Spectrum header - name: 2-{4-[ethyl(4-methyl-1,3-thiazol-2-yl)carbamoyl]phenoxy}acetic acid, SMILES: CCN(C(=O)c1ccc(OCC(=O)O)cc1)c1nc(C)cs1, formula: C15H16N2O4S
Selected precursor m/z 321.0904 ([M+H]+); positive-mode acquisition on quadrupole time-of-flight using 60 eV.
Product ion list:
65.040; 34
77.040; 37
81.034; 27
92.026; 54
93.034; 327
109.029; 32
121.029; 1000
179.035; 62
